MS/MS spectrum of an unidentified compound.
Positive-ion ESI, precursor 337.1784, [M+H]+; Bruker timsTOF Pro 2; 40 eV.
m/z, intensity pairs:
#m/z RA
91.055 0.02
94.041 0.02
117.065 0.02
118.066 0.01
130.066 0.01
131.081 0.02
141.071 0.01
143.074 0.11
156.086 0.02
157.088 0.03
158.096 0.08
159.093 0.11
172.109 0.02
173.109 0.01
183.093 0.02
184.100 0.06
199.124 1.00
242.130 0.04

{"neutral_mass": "336.1699", "formula": "C18H20N6O", "smiles": "Cc1cc(C)n(-c2ccc(C(C)NC(=O)c3nccnc3N)cc2)n1"}
